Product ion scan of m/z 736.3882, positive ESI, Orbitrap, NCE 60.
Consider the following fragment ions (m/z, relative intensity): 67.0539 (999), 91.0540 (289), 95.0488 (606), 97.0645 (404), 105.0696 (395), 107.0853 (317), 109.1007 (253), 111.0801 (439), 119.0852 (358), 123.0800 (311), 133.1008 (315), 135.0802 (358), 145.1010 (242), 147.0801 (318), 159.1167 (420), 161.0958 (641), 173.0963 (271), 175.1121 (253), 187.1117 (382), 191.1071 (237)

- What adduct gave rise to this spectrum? [M+NH4]+
- Molecular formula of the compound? C38H54O13
- What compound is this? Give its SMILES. CC(=O)OC(C)(C)C=CC(=O)C(C)(O)C1C(O)CC2(C)C3CC=C4C(C=C(OC5OC(CO)C(O)C(O)C5O)C(=O)C4(C)C)C3(C)C(=O)CC12C
- Typical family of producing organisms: Cucurbitaceae
